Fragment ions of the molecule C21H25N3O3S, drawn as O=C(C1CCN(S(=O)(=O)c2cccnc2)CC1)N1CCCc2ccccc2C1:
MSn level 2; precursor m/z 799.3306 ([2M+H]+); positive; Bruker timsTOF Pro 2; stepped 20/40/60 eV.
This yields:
Peak m/z,Relative intensity
400.169,100
148.112,14
225.069,10
257.165,9
253.066,4
171.022,3
131.087,2
